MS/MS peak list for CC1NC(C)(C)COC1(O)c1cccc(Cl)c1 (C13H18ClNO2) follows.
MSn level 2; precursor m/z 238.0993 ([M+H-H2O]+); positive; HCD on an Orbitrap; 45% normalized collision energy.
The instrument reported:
Intermediate (5-30%): 55.0540,56.0492,71.0727,72.0805,103.0539,105.0332,132.0806,166.0421. Dominant (above 30% of base peak): 131.0729,139.0309,167.0497.
